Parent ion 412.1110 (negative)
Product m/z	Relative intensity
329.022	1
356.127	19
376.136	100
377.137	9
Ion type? [M+Cl]-
Formulas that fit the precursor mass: C26H19NO2 (+0.1 ppm), C18H21ClFN5O (-0.7 ppm), C13H21ClF5N5 (+2.7 ppm), C14H29ClFNO5S (-6.1 ppm), C15H31Cl2FNO2P (-9.9 ppm); 100 CHNOPSFCl formulas within 10 ppm
Identify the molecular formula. C18H21ClFN5O
Identify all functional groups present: amide, tertiary amine, benzene ring, piperidine, aryl fluoride, aryl chloride
Structure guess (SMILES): O=C(CN1CCCC(c2nncn2C2CC2)C1)Nc1cc(Cl)ccc1F
Instrument: Bruker timsTOF Pro 2
CE: 20 eV
CCS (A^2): 196.1
